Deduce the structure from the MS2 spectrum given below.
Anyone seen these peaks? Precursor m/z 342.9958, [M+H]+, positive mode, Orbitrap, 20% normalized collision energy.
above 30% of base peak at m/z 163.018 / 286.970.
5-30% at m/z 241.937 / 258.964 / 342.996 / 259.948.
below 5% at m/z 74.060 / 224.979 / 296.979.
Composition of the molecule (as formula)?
C12H12BrClN4O
Molecular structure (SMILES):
CCC(=O)NCc1cn(-c2ccc(Br)cc2Cl)nn1
